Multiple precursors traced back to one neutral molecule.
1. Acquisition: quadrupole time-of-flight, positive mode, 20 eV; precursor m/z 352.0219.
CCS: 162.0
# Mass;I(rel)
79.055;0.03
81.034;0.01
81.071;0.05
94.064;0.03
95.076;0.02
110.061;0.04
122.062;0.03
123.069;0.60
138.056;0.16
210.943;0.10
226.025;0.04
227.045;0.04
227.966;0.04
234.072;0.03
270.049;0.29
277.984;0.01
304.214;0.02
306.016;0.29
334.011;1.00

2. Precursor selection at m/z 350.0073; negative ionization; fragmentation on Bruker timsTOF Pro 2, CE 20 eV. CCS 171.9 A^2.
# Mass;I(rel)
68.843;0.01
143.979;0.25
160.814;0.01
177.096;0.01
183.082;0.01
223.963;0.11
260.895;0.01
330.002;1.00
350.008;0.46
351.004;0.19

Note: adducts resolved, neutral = 351.0146 from 352.0219 as [M+H]+; 351.0146 from 350.0073 as [M-H]-.
What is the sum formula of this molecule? C13H12ClF2NO4S
Assigned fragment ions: from the [M-H]- precursor, 330.002 C13H10ClFNO4S-
Can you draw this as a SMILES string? O=C(O)C1CC2CCC1N2S(=O)(=O)c1c(Cl)ccc(F)c1F
